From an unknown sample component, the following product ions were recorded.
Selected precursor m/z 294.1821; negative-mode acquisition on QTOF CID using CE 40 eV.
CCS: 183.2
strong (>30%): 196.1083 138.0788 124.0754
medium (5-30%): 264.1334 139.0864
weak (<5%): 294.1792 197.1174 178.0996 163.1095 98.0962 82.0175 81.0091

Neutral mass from [M-H]-: 294.1821 + 1.0073 = 295.1894 Da.
Filtering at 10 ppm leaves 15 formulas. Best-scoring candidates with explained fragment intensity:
C15H25N3O3 -0.7 ppm, 97%
C9H26N7O2P +2.8 ppm, 55%
C8H25N9OS -3.1 ppm, 96%
C8H22FN9O2 +4.5 ppm, 94%
The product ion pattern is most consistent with C15H25N3O3 (mass error -0.7 ppm, RDBE 5).
Top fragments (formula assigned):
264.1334 C13H18N3O3-, loss of C2H6
196.1083 C9H14N3O2-, loss of C6H10O
139.0864 C7H11N2O-, loss of C8H13NO2
138.0788 C7H10N2O-, loss of C8H14NO2
124.0754 C7H10NO-, loss of C8H14N2O2
98.0962 C6H12N-, loss of C9H12N2O3
82.0175 C3H2N2O-, loss of C12H22NO2
Likely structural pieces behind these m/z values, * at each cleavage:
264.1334 *C1(C)CN(C(=O)Nc2cc(C(C)(C)C)on2)CCO1
139.0864 *Nc1cc(C(C)(C)C)on1
138.0788 *Nc1cc(C(C)(C)C)on1
124.0754 *c1cc(C(C)(C)C)on1
Name: N-(5-tert-butyl-1,2-oxazol-3-yl)-2-ethyl-2-methylmorpholine-4-carboxamide; Formula: C15H25N3O3; SMILES: CCC1(C)CN(C(=O)Nc2cc(C(C)(C)C)on2)CCO1
